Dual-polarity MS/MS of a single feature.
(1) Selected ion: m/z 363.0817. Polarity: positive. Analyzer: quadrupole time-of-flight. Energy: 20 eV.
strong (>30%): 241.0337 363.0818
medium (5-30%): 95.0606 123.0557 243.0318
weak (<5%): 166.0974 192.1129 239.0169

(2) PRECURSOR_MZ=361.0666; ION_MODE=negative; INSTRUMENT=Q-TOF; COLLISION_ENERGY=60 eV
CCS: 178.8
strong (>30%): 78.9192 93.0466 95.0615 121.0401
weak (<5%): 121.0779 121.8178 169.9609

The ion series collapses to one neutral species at 362.0744 from 363.0817 as [M+H]+, 362.0739 from 361.0666 as [M-H]-.
1. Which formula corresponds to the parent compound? C16H19BrN4O
2. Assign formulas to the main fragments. from the [M-H]- precursor, 121.0401 C6H5N2O-; 95.0615 C5H7N2-; 93.0466 C5H5N2-; 78.9192 Br-
3. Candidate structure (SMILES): Cc1cc(CC(=O)N2CCN(c3cccc(Br)c3)CC2)n[nH]1
